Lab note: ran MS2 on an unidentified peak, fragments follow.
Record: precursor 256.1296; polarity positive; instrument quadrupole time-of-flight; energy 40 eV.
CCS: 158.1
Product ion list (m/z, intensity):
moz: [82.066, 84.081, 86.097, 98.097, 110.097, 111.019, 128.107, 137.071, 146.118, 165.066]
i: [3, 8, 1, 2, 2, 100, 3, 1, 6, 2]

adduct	[M+H]+
neutral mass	255.1219
precursor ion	C11H18N3O4+
fragments	146.118 C7H16NO2+, 111.019 C4H3N2O2+, 84.081 C5H10N+
formula	C11H17N3O4
groups	amide, alcohol, morpholine, pyrazole
smiles	CC1(C)CN(C(=O)c2cc(=O)[nH][nH]2)CC(CO)O1
name	5-[6-(hydroxymethyl)-2,2-dimethylmorpholine-4-carbonyl]-2,3-dihydro-1H-pyrazol-3-one
